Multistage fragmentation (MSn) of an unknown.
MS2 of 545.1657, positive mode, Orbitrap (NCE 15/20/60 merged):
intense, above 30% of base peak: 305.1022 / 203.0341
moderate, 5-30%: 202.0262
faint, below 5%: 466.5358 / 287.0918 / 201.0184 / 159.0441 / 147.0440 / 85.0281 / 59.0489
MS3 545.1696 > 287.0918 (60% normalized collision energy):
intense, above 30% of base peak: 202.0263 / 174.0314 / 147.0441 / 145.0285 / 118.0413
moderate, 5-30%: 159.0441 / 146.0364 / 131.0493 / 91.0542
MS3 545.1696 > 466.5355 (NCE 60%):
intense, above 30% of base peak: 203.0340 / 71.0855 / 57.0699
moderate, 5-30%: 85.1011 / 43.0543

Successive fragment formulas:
C27H29O12+ -(C11H14O7)-> C16H15O5+
Ionization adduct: [M+H-2H2O]+. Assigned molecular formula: C27H32O14. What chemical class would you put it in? Flavonoid glycosides. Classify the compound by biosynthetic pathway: Shikimates and Phenylpropanoids; Flavonoids. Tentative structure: CC1OC(OCC2OC(Oc3cc(O)c4c(c3)OC(c3ccc(O)cc3)CC4=O)C(O)C(O)C2O)C(O)C(O)C1O. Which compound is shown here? Naringenin-7-O-rutinoside. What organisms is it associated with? Citrus reticulata, Citrus deliciosa, Citrus unshiu, among others.
